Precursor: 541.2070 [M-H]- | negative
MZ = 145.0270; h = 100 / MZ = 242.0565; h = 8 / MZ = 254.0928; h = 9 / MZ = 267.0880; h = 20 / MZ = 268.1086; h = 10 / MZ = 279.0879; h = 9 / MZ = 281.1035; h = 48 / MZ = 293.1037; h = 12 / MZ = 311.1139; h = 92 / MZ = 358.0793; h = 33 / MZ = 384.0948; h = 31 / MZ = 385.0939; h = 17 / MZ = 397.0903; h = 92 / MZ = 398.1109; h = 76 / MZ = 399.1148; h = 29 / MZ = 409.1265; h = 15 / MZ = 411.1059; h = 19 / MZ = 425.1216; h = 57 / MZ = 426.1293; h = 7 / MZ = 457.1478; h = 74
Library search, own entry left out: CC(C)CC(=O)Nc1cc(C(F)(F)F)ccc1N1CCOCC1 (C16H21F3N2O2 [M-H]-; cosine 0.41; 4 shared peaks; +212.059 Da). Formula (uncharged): C28H29F3N4O4. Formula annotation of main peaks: 311.1139 C16H15N4O3-, 293.1037 C16H13N4O2-, 281.1035 C15H13N4O2-, 268.1086 C15H14N3O2-, 145.0270 C7H4F3-. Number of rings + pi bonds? 15. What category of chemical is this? Bipyridines and oligopyridines. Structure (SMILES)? Cc1ncc(NC(=O)c2cccc(C(F)(F)F)c2)cc1-c1cnc(OC2CCOCC2)c(N2CCOCC2)c1. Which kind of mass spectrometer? Orbitrap ID-X. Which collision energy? NCE 60.
